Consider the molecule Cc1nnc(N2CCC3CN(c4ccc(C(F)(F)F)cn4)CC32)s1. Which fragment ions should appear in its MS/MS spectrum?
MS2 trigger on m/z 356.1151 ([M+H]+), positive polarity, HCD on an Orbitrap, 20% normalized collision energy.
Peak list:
356.1150/1000 = C15H17F3N5S+
336.1090/264 = C15H16F2N5S+
241.0944/45 = C12H12F3N2+
194.0742/34 = C9H12N3S+
